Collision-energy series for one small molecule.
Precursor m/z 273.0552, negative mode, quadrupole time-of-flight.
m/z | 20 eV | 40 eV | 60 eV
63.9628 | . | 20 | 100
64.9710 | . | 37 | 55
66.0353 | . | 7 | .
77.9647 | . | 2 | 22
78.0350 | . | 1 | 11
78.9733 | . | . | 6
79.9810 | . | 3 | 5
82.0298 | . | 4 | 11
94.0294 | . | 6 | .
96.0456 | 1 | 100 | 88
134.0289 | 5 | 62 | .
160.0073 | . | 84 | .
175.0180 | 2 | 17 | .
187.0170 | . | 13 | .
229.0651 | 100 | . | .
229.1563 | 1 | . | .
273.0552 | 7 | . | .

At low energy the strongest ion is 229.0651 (C9H13N2O3S-), but at high energy 63.9628 (O2S-) outgrows it.
Adduct: [M-H]-
Fragments: 229.0651 C9H13N2O3S-, 187.0170 C6H7N2O3S-, 175.0180 C5H7N2O3S-, 160.0073 C5H6NO3S-, 134.0289 C4H8NO2S-, 96.0456 C5H6NO-, 82.0298 C4H4NO-, 78.0350 C5H4N-
Formula: C10H14N2O5S
Smiles: n1oc(C)c(S(=O)(=O)N2CCC(C(=O)O)C2)c1C
